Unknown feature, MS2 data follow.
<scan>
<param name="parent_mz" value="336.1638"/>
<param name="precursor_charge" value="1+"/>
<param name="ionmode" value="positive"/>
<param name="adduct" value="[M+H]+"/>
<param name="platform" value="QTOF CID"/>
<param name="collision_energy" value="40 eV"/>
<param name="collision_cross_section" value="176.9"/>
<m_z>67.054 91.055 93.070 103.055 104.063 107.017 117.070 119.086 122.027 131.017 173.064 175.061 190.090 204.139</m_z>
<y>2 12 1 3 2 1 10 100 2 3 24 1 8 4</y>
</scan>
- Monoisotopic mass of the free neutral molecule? 335.1555
- Molecular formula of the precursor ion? C18H26NO3S+
- List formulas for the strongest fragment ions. 190.090 C8H16NO2S+, 173.064 C8H13O2S+, 119.086 C9H11+, 117.070 C9H9+, 91.055 C7H7+
- m/z 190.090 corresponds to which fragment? C8H16NO2S+
- What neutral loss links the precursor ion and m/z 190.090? C10H10O
- Indicative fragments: 91.055 = benzyl/tropylium
- Molecular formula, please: C18H25NO3S
- RDBE: 7
- What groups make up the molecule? amide, benzene ring
- Inferred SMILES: CCc1ccccc1CC(=O)N1CCCS(=O)(=O)CC1C1CC1
